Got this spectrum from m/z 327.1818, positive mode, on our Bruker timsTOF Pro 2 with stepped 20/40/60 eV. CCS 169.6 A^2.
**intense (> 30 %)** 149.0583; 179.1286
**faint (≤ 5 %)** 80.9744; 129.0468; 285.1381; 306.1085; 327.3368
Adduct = [M+H]+
Formula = C18H22N4O2
Fragments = 179.1286 C9H15N4+, 149.0583 C9H9O2+
Groups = amide; phenol; benzene ring; piperidine
Smiles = CCc1ccc(C(=O)N2CCC(Nc3cccnn3)CC2)c(O)c1
